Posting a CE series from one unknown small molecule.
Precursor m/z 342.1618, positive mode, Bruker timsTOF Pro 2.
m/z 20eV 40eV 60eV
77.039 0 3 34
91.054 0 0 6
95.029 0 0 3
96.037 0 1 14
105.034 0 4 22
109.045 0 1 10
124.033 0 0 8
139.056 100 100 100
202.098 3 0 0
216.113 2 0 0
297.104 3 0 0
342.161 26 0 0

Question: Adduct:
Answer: [M+H]+
Question: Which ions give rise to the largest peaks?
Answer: 139.056 C8H8FO+, 105.034 C7H5O+, 96.037 C6H5F+, 77.039 C6H5+
Question: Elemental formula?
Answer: C19H20FN3O2
Question: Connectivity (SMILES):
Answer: c1cccn2c(=O)cc(CN(CC)Cc3ccc(OC)c(F)c3)nc12
Question: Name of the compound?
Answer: 2-({ethyl[(3-fluoro-4-methoxyphenyl)methyl]amino}methyl)-4H-pyrido[1,2-a]pyrimidin-4-one
